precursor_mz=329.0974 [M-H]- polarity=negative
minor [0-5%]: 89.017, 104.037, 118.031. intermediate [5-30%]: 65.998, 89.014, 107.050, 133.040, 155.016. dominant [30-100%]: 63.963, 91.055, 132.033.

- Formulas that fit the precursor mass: C17H18N2O3S (+2.6 ppm), C9H22N4O5S2 (+4.6 ppm), C9H14F4N6O3 (-5.1 ppm), C16H17F3O4 (-9.7 ppm); 75 CHNOPSFCl formulas within 10 ppm
- Elemental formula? C17H18N2O3S
- Structure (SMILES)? Cc1ccc(S(=O)(=O)CCCn2ccc(C)c(C#N)c2=O)cc1
- Instrument: Bruker timsTOF Pro 2
- Collision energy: 60 eV
- Collision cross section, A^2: 167.1
